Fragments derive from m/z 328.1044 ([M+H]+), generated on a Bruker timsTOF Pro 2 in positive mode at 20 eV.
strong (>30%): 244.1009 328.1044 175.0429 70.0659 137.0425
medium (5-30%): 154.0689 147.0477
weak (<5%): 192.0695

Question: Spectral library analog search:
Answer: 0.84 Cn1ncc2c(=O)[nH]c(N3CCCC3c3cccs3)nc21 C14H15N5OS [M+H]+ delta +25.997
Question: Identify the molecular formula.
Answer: C15H21NO3S2
Question: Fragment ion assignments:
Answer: 244.1009 C11H18NO3S+; 175.0429 C7H11O3S+; 154.0689 C8H12NS+; 137.0425 C8H9S+; 70.0659 C4H8N+
Question: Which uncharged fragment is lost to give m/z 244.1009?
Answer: C4H4S
Question: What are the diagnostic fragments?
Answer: 70.0659 = pyrrolinium (proline/pyrrolidine immonium)
Question: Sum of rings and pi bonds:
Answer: 6
Question: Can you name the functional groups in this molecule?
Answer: amide, sulfone, pyrrolidine, thiophene
Question: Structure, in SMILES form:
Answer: O=C(CC1CCCS(=O)(=O)C1)N1CCCC1c1cccs1
